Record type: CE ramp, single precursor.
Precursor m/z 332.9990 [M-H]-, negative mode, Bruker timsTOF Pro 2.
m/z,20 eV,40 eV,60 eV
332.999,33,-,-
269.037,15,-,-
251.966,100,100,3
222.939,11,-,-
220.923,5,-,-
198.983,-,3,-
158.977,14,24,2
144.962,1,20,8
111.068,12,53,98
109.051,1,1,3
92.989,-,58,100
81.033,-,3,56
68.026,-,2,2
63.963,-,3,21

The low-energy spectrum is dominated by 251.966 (C8H8Cl2NO2S-), the high-energy spectrum by 92.989 (CH3NO2S-).
Fragment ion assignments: 251.966 C8H8Cl2NO2S-; 222.939 C7H5Cl2O2S-; 158.977 C7H5Cl2-; 144.962 C6H3Cl2-; 111.068 C4H7N4-; 92.989 CH3NO2S-; 63.963 O2S-. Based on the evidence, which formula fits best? C11H12Cl2N4O2S. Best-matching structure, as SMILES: n1c[nH]c(CN(C)S(=O)(=O)Cc2ccc(Cl)c(Cl)c2)n1. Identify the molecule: 1-(3,4-dichlorophenyl)-N-methyl-N-[(4H-1,2,4-triazol-3-yl)methyl]methanesulfonamide.
